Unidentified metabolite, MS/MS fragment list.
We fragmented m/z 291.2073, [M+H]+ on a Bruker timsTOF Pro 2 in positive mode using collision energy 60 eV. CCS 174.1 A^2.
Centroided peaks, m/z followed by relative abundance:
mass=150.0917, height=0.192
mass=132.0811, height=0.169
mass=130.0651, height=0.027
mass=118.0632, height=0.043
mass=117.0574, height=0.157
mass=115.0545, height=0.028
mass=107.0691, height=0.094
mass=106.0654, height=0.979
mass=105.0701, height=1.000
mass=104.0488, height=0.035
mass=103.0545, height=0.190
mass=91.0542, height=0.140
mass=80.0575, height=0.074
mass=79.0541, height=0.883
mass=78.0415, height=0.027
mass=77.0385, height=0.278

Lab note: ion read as [M+H]+, so M = 291.2073 - 1.0073 = 290.2000 Da.
With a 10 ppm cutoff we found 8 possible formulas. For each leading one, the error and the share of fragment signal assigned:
C10H26N8S -0.3 ppm, 20%
C17H26N2O2 +2.1 ppm, 94%
C10H23FN8O +7.4 ppm, 24%
With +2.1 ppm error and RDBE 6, C17H26N2O2 fits the fragments better than the alternatives.
So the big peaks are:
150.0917 C9H12NO+, loss of C8H15NO
132.0811 C9H10N+, loss of C8H17NO2
106.0654 C7H8N+, loss of C10H19NO2
105.0701 C8H9+, loss of C9H18N2O2
103.0545 C8H7+, loss of C9H20N2O2
79.0541 C6H7+, loss of C11H20N2O2
77.0385 C6H5+, loss of C11H22N2O2; phenyl
Observed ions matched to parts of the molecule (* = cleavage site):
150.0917 *OCCNC(*)c1ccccc1
132.0811 *CCNC(*)c1ccccc1
106.0654 *NC(*)c1ccccc1
79.0541 *c1ccccc1
Pretty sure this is NC(=O)C(NCCOC1CCCCCC1)c1ccccc1 - formula checks out as C17H26N2O2.
